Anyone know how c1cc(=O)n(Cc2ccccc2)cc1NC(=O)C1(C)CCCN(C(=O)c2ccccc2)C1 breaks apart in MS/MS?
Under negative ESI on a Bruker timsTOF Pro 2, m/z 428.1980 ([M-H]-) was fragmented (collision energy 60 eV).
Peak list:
(107.025,10) = C5H3N2O-
(108.033,6) = C5H4N2O-
(135.020,100) = C6H3N2O2-
(146.062,4) = C9H8NO-
CCS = 209.8
